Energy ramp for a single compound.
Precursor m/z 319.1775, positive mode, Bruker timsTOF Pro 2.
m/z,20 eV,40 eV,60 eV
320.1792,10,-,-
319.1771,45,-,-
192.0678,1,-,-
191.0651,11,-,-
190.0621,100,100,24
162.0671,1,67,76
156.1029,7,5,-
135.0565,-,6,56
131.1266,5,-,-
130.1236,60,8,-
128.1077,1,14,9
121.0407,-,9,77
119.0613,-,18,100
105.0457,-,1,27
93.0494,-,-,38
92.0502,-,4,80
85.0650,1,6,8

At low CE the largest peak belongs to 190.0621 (C9H8N3O2+); by high CE, 119.0613 (C7H7N2+) is largest.
Adduct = [M+H]+
Fragments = 190.0621 C9H8N3O2+; 162.0671 C8H8N3O+; 135.0565 C7H7N2O+; 130.1236 C7H16NO+; 128.1077 C7H14NO+; 121.0407 C6H5N2O+; 119.0613 C7H7N2+; 105.0457 C6H5N2+
Formula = C16H22N4O3
Smiles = CCN(CC1CCCO1)C(=O)Nc1cc(-c2ccco2)nn1C
